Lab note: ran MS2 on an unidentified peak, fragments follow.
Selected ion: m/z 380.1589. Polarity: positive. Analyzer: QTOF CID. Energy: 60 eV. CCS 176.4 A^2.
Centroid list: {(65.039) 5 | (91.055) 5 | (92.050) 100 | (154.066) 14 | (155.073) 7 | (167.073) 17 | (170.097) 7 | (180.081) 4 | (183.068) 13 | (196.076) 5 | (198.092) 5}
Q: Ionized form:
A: [M+H]+
Q: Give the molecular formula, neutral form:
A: C19H20F3N3O2
Q: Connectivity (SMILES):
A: O=C1CN(Cc2ccccc2OCc2cccnc2)CCN1CC(F)(F)F
